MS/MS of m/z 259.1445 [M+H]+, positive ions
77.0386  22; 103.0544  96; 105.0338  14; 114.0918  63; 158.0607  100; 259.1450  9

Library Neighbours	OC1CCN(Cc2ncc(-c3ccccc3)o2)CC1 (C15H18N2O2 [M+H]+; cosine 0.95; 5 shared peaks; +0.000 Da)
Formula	C15H18N2O2
Fragments	158.0607 C10H8NO+; 114.0918 C6H12NO+; 77.0386 C6H5+
Diagnostic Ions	77.0386 = phenyl
Smiles	CC1COCCN1Cc1ncc(-c2ccccc2)o1
Instrument	Bruker timsTOF Pro 2
Collision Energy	20/40/60 eV combined
Ccs	162.9
